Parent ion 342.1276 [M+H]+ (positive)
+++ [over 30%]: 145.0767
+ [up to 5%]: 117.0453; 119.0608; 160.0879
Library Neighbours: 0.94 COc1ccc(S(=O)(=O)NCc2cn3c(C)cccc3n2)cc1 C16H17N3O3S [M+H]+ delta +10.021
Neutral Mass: 341.1198
Formula: C18H19N3O2S
Smiles: c1ccc(C)n2cc(CNC(=O)CSc3cccc(OC)c3)nc12
Instrument: Bruker timsTOF Pro 2
Collision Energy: 40 eV
Ccs: 171.8
